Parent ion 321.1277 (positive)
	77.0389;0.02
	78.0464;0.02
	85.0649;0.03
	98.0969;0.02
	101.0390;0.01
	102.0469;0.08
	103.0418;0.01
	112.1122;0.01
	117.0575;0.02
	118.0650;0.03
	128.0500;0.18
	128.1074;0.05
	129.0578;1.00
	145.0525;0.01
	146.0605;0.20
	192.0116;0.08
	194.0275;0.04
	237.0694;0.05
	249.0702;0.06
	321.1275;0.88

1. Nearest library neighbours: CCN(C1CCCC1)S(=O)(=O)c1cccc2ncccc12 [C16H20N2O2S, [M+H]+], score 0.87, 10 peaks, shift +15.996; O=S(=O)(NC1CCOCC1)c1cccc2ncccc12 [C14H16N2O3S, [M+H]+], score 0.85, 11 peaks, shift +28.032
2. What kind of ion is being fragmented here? [M+H]+
3. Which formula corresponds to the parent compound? C16H20N2O3S
4. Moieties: sulfonamide, benzene ring, pyridine
5. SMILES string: CCN(CC1CCOC1)S(=O)(=O)c1ccc2ncccc2c1
6. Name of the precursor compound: N-ethyl-N-[(oxolan-3-yl)methyl]quinoline-6-sulfonamide
7. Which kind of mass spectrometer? Bruker timsTOF Pro 2
8. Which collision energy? 20/40/60 eV combined
9. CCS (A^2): 173.6
